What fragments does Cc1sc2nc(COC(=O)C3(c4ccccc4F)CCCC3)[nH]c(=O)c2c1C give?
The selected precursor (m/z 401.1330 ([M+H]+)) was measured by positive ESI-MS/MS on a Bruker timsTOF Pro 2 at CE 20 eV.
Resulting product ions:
#M/Z, int, ion
109.045, 34, C7H6F+
163.092, 1000, C11H12F+
193.043, 209, C9H9N2OS+
211.054, 93, C9H11N2O2S+
401.134, 314, C21H22FN2O3S+
CCS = 191.3
